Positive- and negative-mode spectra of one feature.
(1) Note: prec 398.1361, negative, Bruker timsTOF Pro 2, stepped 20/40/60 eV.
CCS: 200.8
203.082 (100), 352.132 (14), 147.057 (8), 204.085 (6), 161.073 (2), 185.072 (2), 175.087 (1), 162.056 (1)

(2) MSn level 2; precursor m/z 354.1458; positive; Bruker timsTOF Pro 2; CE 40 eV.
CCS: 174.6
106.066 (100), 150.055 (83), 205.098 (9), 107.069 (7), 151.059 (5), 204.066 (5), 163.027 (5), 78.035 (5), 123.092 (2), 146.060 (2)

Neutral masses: 353.1379 from 398.1361 as [M+HCOO]-; 353.1385 from 354.1458 as [M+H]+.
- What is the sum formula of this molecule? C19H19N3O4
- Top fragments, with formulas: from the [M+HCOO]- precursor, 352.132 C19H18N3O4-; 203.082 C11H11N2O2-; 147.057 C8H7N2O-
- Inferred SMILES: C1C(C(=O)NC(C)c2ccccn2)CC(=O)N1c1ccc2c(c1)OCO2
